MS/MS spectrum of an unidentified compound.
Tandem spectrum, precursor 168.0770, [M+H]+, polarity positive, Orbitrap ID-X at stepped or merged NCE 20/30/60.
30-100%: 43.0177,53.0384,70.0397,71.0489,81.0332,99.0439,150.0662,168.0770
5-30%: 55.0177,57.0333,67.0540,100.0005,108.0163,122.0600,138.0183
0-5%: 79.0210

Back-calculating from [M+H]+, 168.0770 - 1.0073 yields a neutral mass of 167.0697 Da.
The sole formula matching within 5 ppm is C7H9N3O2, at +1.5 ppm with RDBE 5.
Diagnostic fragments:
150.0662 C7H8N3O+, loss of water (H2O)
99.0439 C5H7O2+, loss of C2H3N3
70.0397 C2H4N3+, loss of C5H6O2
53.0384 C4H5+, loss of C3H5N3O2
43.0177 C2H3O+, loss of C5H7N3O
These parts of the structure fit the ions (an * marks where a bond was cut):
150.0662 *C(=O)C1CC(n2ccnn2)C1
99.0439 *C1CC(C(=O)O)C1
70.0397 *n1ccnn1
53.0384 *C1CC(*)C1
Top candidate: (1R,3r)-3-(1H-1,2,3-triazol-1-yl)cyclobutane-1-carboxylic acid, C7H9N3O2, SMILES O=C(O)C1CC(n2ccnn2)C1
